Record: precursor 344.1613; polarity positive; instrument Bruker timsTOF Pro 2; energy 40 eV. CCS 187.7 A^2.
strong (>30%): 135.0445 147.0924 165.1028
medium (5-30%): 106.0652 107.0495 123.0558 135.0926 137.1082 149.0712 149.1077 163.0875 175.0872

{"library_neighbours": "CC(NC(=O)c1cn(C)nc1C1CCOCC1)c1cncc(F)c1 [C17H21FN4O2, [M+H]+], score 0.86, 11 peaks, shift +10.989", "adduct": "[M+H]+", "candidate_formulas": "C15H22FN3O5 (-0.9 ppm), C9H23FN7O4P (+2.1 ppm), C18H21N3O4 (+2.4 ppm), C14H25F3NO3P (+4.7 ppm), C23H21NO2 (-9.3 ppm); 50 CHNOPSFCl formulas within 10 ppm", "formula": "C18H21N3O4", "fragments": "175.0872 C10H11N2O+, 165.1028 C9H13N2O+, 149.0712 C8H9N2O+, 147.0924 C9H11N2+, 137.1082 C8H13N2+, 135.0445 C8H7O2+, 107.0495 C7H7O+, 106.0652 C7H8N+", "groups": "carboxylic acid; amide; benzene ring; pyrazole", "smiles": "Cn1cc(C(=O)NCc2ccc(C(=O)O)cc2)c(C2CCOCC2)n1"}
